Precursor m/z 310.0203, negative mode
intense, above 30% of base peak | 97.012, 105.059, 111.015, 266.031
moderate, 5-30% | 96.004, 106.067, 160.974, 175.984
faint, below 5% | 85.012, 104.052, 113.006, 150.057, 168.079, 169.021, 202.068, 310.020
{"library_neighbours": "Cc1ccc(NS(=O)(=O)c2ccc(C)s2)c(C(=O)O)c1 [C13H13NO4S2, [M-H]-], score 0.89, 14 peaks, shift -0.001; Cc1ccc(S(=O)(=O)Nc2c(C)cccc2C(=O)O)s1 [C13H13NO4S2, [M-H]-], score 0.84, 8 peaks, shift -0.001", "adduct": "[M-H]-", "candidate_formulas": "C10H11F2NO6S (+0.2 ppm), C8H5F4N5O4 (-0.6 ppm), C13H13NO4S2 (-3.3 ppm), C11H12F3NO2S2 (+4.6 ppm); 67 CHNOPSFCl formulas within 10 ppm", "formula": "C13H13NO4S2", "fragments": "266.031 C12H12NO2S2-, 160.974 C5H5O2S2-, 105.059 C7H7N-, 97.012 C5H5S-, 96.004 C5H4S-", "rdbe": "8", "groups": "carboxylic acid; aniline nitrogen; sulfonamide; benzene ring; thiophene", "smiles": "Cc1ccc(NS(=O)(=O)c2ccc(C)s2)cc1C(=O)O", "name": "2-methyl-5-(5-methylthiophene-2-sulfonamido)benzoic acid", "instrument": "Bruker timsTOF Pro 2", "collision_energy": "40 eV", "ccs": "168.4"}
